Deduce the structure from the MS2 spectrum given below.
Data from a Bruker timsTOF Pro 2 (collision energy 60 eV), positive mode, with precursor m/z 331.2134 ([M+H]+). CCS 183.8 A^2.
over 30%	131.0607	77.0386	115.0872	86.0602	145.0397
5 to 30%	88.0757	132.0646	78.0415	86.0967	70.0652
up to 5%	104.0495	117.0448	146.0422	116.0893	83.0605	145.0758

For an [M+H]+ ion, the uncharged species has mass 331.2134 - 1.0073 = 330.2061 Da.
Accurate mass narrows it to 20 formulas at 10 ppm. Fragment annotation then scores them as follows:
C18H26N4O2 +1.7 ppm, 81%
C15H27FN4O3 -1.8 ppm, 45%
C11H23FN10O +6.3 ppm, 43%
C15H30N4O2S -8.6 ppm, 45%
C14H22N10 +9.8 ppm, 52%
Selected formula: C18H26N4O2 (error +1.7 ppm, RDBE 8).
Interpreting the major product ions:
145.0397 C8H5N2O+, loss of C10H22N2O
131.0607 C8H7N2+, loss of C10H20N2O2
115.0872 C5H11N2O+, loss of C13H16N2O
88.0757 C4H10NO+, loss of C14H17N3O
86.0967 C5H12N+, loss of C13H15N3O2
86.0602 C4H8NO+, loss of C14H19N3O
77.0386 C6H5+, loss of C12H22N4O2; phenyl
Fragmentation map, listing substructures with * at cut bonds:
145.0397 *c1nc(-c2ccccc2)no1
115.0872 *CN(CC)CC(=O)N*
86.0967 *CCN(C*)CC
77.0386 *c1ccccc1
Result: N-tert-butyl-2-{ethyl[2-(3-phenyl-1,2,4-oxadiazol-5-yl)ethyl]amino}acetamide | C18H26N4O2 | c1cccc(-c2noc(CCN(CC)CC(=O)NC(C)(C)C)n2)c1
Positional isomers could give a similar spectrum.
